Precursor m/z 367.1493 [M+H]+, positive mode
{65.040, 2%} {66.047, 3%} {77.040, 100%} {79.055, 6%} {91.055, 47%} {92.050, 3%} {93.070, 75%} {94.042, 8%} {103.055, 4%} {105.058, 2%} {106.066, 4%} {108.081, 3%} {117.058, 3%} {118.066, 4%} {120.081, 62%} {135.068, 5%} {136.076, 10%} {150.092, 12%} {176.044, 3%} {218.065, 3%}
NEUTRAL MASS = 366.1416
CANDIDATE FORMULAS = C13H26F4N2OS2 (-0.7 ppm), C16H17F3N6O (+1.2 ppm), C29H18 (+3.2 ppm), C13H18N8O5 (+5.5 ppm), C12H24Cl2N8O (-8.2 ppm); 96 CHNOPSFCl formulas within 10 ppm
FORMULA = C16H17F3N6O
FRAGMENTS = 150.092 C9H12NO+; 136.076 C8H10NO+; 120.081 C8H10N+; 118.066 C8H8N+; 91.055 C7H7+
SMILES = COc1c(C)cnc(CN(C)c2cc(C(F)(F)F)nc3ncnn23)c1C
INSTRUMENT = Bruker timsTOF Pro 2
COLLISION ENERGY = 60 eV
CCS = 183.9
